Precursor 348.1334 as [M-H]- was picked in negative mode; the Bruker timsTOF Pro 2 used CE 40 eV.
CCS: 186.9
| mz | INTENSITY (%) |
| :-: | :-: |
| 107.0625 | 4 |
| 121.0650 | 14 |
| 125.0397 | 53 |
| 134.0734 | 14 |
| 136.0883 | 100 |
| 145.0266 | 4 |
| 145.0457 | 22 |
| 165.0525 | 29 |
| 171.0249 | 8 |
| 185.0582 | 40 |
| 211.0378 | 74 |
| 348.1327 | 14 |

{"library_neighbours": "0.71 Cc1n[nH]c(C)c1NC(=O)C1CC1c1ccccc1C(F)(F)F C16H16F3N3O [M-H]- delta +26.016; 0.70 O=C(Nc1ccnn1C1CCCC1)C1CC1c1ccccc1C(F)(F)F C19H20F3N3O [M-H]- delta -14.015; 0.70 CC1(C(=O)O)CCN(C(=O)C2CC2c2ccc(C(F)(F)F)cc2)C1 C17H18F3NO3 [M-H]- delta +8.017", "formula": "C18H18F3N3O", "fragments": "211.0378 C11H6F3O-; 136.0883 C7H10N3-; 125.0397 C10H5-", "rdbe": "10", "groups": "amide, benzene ring, pyrazole, trifluoromethyl", "smiles": "Cn1nc2c(c1NC(=O)C1CC1c1ccccc1C(F)(F)F)CCC2"}
